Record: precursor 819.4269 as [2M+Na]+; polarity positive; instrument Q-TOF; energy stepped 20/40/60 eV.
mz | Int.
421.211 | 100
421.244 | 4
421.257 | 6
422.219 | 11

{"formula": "C23H30N2O4"}
